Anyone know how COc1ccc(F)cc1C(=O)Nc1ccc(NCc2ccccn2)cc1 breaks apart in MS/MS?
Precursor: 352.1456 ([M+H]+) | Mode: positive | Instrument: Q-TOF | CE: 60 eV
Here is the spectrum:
strong (>30%): 153.035
medium (5-30%): 95.030 97.046 110.017 138.012
weak (<5%): 75.024 77.039 107.061 109.053 123.036 125.041
Ion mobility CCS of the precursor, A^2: 192.4
